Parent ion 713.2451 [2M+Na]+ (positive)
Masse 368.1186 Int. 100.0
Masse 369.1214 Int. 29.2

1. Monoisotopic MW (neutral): 345.1289
2. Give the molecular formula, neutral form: C18H17F2N3O2
3. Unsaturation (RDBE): 11
4. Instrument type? Bruker timsTOF Pro 2
5. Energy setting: 20 eV
6. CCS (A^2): 255.4
